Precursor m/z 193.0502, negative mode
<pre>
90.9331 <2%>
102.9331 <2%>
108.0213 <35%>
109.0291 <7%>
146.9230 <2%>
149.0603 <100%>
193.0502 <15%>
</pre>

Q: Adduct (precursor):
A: [M-H]-
Q: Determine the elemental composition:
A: C10H10O4
Q: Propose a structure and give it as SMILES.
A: CC1Oc2ccccc2OC1C(=O)O
Q: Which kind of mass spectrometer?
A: Orbitrap ID-X
Q: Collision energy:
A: NCE 15
